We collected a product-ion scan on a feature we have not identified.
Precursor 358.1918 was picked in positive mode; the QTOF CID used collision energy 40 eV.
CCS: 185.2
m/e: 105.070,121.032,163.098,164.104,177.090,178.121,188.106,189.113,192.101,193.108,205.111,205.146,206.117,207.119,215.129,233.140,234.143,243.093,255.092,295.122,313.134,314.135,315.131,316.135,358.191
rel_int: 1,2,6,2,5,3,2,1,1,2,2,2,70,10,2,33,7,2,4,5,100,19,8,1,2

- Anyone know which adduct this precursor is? [M+H]+
- Neutral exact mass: 357.1835
- Which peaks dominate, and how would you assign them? 313.134 C13H21N4O3S+, 295.122 C13H19N4O2S+, 255.092 C10H15N4O2S+, 233.140 C12H17N4O+, 163.098 C8H11N4+
- Deduce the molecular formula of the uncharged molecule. C15H27N5O3S
- Name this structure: (3R,5R)-5-[(dimethylamino)methyl]-1-{6-[(3-methanesulfonylpropyl)amino]pyrimidin-4-yl}pyrrolidin-3-ol
- What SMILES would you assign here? CN(C)CC1CC(O)CN1c1cc(NCCCS(C)(=O)=O)ncn1
